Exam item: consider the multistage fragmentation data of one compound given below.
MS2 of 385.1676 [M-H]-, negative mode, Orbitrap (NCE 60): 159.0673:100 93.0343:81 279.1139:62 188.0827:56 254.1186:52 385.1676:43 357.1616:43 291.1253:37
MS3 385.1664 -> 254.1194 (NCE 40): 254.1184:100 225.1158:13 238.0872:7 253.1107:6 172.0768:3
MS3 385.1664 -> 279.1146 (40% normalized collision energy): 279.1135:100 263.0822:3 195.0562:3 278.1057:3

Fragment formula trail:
C23H21N4O2- -(C6H6N2)-> C17H15N2O2-
Give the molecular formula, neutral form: C23H22N4O2. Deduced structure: CC1(C)CC(=O)C2=C(C1)Nc1nc(-c3ccccc3)nn1C2c1cccc(O)c1.
